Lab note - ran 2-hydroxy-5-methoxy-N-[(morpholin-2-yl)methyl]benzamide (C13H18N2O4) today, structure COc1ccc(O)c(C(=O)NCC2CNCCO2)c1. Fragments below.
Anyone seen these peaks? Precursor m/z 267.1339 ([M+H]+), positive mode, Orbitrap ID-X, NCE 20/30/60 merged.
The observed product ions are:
267.1340 [60%] <C13H19N2O4+> | 168.0657 [5%] <C8H10NO3+> | 151.0391 [73%] <C8H7O3+> | 141.0547 [11%] | 123.0440 [15%] <C7H7O2+> | 117.1022 [100%] <C5H13N2O+> | 108.0205 [5%] <C6H4O2+> | 100.0757 [35%] <C5H10NO+> | 95.0490 [46%] <C6H7O+> | 88.0755 [10%] <C4H10NO+> | 82.0650 [2%] <C5H8N+> | 74.0599 [18%] <C3H8NO+> | 72.0807 [2%] <C4H10N+> | 70.0649 [4%] <C4H8N+> | 67.0540 [3%] <C5H7+> | 65.0384 [5%] <C5H5+> | 56.0493 [17%] <C3H6N+>
